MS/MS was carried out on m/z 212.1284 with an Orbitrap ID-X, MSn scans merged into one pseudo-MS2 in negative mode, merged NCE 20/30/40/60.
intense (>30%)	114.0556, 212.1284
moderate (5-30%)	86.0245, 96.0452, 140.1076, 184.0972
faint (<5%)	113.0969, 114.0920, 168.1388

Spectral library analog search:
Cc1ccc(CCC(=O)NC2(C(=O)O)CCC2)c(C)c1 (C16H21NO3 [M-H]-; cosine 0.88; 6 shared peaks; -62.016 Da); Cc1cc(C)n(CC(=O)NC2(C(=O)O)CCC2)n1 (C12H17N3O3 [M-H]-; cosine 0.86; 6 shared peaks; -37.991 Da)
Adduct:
[M-H]-
Possible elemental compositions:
C11H19NO3 (-3.8 ppm)
Formula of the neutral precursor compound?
C11H19NO3
Annotated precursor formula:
C11H18NO3-
What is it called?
1-(2,3-dimethylbutanamido)cyclobutane-1-carboxylic acid
Connectivity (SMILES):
CC(C)C(C)C(=O)NC1(C(=O)O)CCC1
